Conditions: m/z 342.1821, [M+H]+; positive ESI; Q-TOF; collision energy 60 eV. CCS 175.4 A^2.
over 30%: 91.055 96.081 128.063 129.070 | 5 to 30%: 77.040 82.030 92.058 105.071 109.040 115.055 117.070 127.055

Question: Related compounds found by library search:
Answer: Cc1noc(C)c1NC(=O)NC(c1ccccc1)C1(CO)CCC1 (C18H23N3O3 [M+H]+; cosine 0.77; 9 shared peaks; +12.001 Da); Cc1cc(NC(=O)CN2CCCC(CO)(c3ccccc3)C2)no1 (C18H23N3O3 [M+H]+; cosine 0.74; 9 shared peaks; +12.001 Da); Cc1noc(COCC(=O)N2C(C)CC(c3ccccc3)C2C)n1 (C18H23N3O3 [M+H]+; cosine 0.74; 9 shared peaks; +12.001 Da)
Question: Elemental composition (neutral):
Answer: C19H23N3O3
Question: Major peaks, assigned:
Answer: 129.070 C10H9+; 128.063 C10H8+; 91.055 C7H7+
Question: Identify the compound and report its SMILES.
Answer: c1cccc(CC2(CO)CCCN(C(=O)c3cc(OC)ncn3)C2)c1
